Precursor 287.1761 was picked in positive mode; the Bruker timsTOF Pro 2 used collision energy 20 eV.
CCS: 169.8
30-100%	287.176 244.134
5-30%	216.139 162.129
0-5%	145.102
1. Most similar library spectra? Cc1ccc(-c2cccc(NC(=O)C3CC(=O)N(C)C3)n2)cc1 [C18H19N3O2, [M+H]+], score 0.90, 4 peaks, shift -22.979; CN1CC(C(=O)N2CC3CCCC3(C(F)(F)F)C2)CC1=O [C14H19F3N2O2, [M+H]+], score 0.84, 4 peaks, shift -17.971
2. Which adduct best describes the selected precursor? [M+H]+
3. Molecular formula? C17H22N2O2
4. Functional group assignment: amide, lactam, benzene ring, pyrrolidine
5. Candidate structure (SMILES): CN1CC(C(=O)N2CCC(Cc3ccccc3)C2)CC1=O
